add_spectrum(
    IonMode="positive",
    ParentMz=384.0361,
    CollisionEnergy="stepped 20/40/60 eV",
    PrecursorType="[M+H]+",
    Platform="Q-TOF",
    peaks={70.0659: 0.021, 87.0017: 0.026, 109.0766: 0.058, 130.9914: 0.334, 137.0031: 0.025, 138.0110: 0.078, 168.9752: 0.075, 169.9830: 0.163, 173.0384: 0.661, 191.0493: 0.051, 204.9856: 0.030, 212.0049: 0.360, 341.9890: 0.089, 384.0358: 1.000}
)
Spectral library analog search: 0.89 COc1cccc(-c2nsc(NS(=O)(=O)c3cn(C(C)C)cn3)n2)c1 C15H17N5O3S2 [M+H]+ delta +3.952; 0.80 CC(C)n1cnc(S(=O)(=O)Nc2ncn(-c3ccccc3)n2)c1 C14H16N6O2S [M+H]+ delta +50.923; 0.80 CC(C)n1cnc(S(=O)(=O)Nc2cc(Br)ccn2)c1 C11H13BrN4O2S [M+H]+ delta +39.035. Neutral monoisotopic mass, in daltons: 383.0277. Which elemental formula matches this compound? C14H14ClN5O2S2. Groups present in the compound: sulfonamide; benzene ring; imidazole; aryl chloride. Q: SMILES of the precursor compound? CC(C)n1cnc(S(=O)(=O)Nc2nc(-c3ccccc3Cl)ns2)c1.
